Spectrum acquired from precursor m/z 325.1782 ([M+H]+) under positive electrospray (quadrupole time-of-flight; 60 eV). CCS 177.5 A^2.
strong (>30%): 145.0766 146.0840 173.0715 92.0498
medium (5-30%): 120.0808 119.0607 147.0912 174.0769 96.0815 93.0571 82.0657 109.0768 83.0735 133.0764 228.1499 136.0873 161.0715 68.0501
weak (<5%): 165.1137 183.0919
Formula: C17H20N6O
Name: 7-methyl-2-{[2-(4H-1,2,4-triazol-3-yl)piperidin-1-yl]methyl}-4H-pyrido[1,2-a]pyrimidin-4-one
Smiles: c1(CN2CCCCC2c2nnc[nH]2)cc(=O)n2cc(C)ccc2n1
